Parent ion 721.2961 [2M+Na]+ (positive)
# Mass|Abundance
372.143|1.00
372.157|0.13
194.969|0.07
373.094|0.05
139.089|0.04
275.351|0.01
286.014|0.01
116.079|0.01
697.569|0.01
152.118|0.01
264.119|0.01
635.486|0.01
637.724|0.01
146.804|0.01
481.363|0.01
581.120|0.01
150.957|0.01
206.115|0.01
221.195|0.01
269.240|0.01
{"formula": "C19H19N5O2", "smiles": "COc1ccccc1CN(C(=O)c1ccnc(-n2cncn2)c1)C1CC1", "name": "N-cyclopropyl-N-[(2-methoxyphenyl)methyl]-2-(1H-1,2,4-triazol-1-yl)pyridine-4-carboxamide", "instrument": "Bruker timsTOF Pro 2", "collision_energy": "60 eV", "ccs": "254.6"}
